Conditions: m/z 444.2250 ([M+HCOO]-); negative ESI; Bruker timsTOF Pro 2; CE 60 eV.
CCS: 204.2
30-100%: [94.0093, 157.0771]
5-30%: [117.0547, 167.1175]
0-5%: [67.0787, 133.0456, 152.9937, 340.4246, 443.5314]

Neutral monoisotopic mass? 399.2270
Which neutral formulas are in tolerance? C21H29N5O3 (-0.6 ppm), C13H30FN7O6 (+6.6 ppm), C16H35FN3O5P (-7.6 ppm); 54 CHNOPSFCl formulas within 10 ppm
Predicted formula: C21H29N5O3
MS2 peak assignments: 167.1175 C9H15N2O-; 157.0771 C10H9N2-
What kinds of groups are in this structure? amide, alcohol, urea, benzene ring, piperidine, pyrazole
Proposed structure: Cc1nn(-c2ccccc2)cc1CNC(=O)N1CCCC(O)(CC(=O)N(C)C)C1
